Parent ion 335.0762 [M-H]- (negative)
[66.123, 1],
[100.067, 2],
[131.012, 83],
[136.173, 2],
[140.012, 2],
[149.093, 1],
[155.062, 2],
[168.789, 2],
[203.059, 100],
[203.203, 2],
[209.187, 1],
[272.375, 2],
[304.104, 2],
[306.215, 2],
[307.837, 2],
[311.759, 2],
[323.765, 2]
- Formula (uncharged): C15H11F3N4O2
- What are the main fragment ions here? 203.059 C9H7N4O2-; 131.012 C6H2F3-
- Ring/double-bond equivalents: 11
- Best-matching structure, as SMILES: O=C(NCCc1nnc(-c2ccco2)[nH]1)c1c(F)ccc(F)c1F
- Instrument: Bruker timsTOF Pro 2
- Which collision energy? 40 eV
- CCS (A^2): 183.0
